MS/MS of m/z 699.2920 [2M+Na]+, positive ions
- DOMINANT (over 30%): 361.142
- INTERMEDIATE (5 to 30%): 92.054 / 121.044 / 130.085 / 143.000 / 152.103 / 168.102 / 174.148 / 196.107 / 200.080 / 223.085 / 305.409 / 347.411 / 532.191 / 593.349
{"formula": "C14H22N6O2S", "fragments": "361.142 C14H22N6NaO2S+", "rdbe": "7", "smiles": "CC(C)Cn1nnnc1SCC(=O)Nc1cc(C(C)(C)C)no1", "name": "N-(3-tert-butyl-1,2-oxazol-5-yl)-2-{[1-(2-methylpropyl)-1H-1,2,3,4-tetrazol-5-yl]sulfanyl}acetamide", "instrument": "Bruker timsTOF Pro 2", "collision_energy": "stepped 20/40/60 eV", "ccs": "291.2"}
